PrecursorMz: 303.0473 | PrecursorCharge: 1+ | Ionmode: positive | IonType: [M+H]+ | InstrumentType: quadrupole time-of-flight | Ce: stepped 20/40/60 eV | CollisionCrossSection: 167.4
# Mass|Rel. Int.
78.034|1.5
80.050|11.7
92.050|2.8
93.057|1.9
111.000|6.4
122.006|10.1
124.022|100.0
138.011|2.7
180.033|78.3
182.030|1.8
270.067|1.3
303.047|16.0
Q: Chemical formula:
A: C14H11ClN4S
Q: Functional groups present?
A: thioether; benzene ring; pyridine; aryl chloride
Q: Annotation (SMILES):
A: Clc1cccc(-n2cnnc2SCc2ccccn2)c1
Q: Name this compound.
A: 2-({[4-(3-chlorophenyl)-4H-1,2,4-triazol-3-yl]sulfanyl}methyl)pyridine
